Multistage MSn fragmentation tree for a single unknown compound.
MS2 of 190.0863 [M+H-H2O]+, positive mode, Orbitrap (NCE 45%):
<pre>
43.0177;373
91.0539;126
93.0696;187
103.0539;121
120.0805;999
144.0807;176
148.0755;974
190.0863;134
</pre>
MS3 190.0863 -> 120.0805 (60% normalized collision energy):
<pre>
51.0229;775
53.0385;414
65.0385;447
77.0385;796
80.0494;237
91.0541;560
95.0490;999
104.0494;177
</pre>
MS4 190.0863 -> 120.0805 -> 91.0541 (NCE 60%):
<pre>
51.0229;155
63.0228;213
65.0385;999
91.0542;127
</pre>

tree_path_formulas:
C11H12NO2+ -(C3H2O2)-> C8H10N+ -(CH3N)-> C7H7+
FORMULA	C11H13NO3
SMILES	CC(=O)Nc1c(C)cc(C)cc1C(=O)O
